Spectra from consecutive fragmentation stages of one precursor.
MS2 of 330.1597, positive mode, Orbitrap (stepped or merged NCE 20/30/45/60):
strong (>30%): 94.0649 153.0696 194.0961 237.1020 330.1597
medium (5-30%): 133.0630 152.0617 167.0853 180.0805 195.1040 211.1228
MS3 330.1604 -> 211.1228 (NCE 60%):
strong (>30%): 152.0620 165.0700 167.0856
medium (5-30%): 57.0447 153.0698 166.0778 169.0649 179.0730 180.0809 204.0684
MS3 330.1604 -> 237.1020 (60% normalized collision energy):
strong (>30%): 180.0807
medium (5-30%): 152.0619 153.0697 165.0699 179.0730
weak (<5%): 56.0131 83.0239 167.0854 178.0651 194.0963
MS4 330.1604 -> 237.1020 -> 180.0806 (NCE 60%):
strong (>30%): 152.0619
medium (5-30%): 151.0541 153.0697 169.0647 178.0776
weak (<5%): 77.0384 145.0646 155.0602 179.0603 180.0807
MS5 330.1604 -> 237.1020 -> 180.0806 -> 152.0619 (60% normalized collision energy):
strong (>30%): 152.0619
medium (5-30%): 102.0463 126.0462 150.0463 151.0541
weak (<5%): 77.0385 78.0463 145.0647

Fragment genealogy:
C21H20N3O+ -(C7H5NO)-> C14H15N2+
C21H20N3O+ -(C6H7N)-> C15H13N2O+ -(C2H3NO)-> C13H10N+ -(CH2N)-> C12H8+
adduct: [M+H]+
formula: C21H19N3O
smiles: CC(=NNC(=O)Nc1ccccc1)c1ccc(-c2ccccc2)cc1
